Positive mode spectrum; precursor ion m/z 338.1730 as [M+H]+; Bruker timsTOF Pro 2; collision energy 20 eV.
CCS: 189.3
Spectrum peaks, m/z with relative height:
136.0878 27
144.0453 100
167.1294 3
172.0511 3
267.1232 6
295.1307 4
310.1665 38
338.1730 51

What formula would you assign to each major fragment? 295.1307 C15H15N6O+; 267.1232 C15H15N4O+; 167.1294 C8H15N4+; 144.0453 C9H6NO+; 136.0878 C7H10N3+. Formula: C17H19N7O. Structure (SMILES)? CN(Cc1nnc(C2CC2)n1C)C(=O)c1ccc(-n2ccnn2)cc1.
